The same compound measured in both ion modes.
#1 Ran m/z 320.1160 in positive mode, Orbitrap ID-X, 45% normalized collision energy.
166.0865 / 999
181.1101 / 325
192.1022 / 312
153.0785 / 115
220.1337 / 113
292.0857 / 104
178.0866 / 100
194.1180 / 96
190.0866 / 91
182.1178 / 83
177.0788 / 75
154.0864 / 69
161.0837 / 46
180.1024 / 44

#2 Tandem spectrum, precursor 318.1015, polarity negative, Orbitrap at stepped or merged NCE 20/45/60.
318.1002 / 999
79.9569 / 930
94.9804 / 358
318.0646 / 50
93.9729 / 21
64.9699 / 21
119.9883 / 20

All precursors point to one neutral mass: 319.1087 from 320.1160 as [M+H]+; 319.1088 from 318.1015 as [M-H]-.
Question: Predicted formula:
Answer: C13H21NO6S
Question: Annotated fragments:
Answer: from the [M+H]+ precursor, 220.1337 C13H18NO2+; 192.1022 C11H14NO2+; 181.1101 C10H15NO2+; 166.0865 C9H12NO2+; 153.0785 C8H11NO2+
Question: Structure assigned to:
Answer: DAOS
Question: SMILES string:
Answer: CCN(CC(O)CS(=O)(=O)O)c1cc(OC)cc(OC)c1
